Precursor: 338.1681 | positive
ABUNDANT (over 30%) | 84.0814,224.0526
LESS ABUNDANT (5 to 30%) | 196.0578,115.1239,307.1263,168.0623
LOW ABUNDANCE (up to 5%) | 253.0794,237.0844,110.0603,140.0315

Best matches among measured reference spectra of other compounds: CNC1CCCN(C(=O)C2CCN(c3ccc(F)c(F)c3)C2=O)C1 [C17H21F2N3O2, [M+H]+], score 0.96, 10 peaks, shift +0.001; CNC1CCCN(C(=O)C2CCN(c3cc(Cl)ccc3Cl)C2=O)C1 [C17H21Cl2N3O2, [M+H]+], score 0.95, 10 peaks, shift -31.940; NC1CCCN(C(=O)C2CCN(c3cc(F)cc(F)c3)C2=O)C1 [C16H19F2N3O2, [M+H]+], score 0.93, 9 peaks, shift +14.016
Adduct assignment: [M+H]+
Neutral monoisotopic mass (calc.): 337.1602
Which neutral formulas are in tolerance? C10H21F2N9S (-0.1 ppm), C17H21F2N3O2 (+1.9 ppm), C20H20FN3O (+5.3 ppm), C12H19F4N7 (-8.8 ppm); 36 CHNOPSFCl formulas within 10 ppm
State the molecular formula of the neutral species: C17H21F2N3O2
Determine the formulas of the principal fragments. 307.1263 C16H17F2N2O2+; 224.0526 C11H8F2NO2+; 196.0578 C10H8F2NO+; 115.1239 C6H15N2+; 84.0814 C5H10N+
Double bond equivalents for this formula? 8
Which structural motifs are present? amide, lactam, secondary amine, benzene ring, piperidine, aryl fluoride
Best-matching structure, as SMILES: CNC1CCCN(C(=O)C2CCN(c3cc(F)cc(F)c3)C2=O)C1
MS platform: Bruker timsTOF Pro 2
Collision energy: 40 eV
CCS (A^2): 177.3
